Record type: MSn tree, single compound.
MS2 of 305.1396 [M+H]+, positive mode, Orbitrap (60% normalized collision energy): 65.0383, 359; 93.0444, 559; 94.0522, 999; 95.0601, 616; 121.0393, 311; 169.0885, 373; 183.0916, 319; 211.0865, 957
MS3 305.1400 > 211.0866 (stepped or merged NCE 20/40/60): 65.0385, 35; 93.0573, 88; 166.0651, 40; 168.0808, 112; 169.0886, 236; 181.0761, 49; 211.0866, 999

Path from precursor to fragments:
C18H17N4O+ -(C5H6N2)-> C13H11N2O+
Q: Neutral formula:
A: C18H16N4O
Q: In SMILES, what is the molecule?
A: Cc1nnccc1C(=O)Nc1ccc(Cc2ccncc2)cc1
